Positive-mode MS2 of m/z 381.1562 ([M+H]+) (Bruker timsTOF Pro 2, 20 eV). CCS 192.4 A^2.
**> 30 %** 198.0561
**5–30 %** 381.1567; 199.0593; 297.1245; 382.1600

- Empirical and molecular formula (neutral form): C20H20N4O4
- What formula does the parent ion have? C20H21N4O4+
- Assign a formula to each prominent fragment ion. 297.1245 C17H17N2O3+, 198.0561 C12H8NO2+
- Identify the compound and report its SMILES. COC1CC(c2nnc(C)o2)N(C(=O)c2ccc(Oc3ccccc3)nc2)C1
- Proposed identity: 5-[(2R,4R)-4-methoxy-2-(5-methyl-1,3,4-oxadiazol-2-yl)pyrrolidine-1-carbonyl]-2-phenoxypyridine
